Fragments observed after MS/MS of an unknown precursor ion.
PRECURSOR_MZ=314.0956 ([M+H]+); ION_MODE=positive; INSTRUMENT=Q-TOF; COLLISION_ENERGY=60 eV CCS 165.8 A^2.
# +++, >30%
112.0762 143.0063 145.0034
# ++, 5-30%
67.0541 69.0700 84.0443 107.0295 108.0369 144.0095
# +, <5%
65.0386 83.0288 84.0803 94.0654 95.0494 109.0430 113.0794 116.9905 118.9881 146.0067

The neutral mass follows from [M+H]+ as 314.0956 - 1.0073 = 313.0883 Da.
Formula: C15H17ClFNO3, +0.7 ppm, RDBE 7 (one of 52 candidates at 10 ppm).
Reading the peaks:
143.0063 C7H5ClF+, loss of C8H13NO3
112.0762 C6H10NO+, loss of C9H8ClFO2
108.0369 C7H5F+, loss of C8H13ClNO3
107.0295 C7H4F+, loss of C8H14ClNO3
84.0443 C4H6NO+, loss of C11H12ClFO2
69.0700 C5H9+, loss of C10H9ClFNO3
67.0541 C5H7+, loss of C10H11ClFNO3
Which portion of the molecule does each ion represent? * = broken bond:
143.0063 *Cc1c(F)cccc1Cl
108.0369 *Cc1c(*)cccc1F
107.0295 *Cc1c(*)cccc1F
69.0700 *C1CCC(*)C1
Output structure c1(Cl)cccc(F)c1CC(=O)NC1CCC(C(=O)OC)C1, formula C15H17ClFNO3.
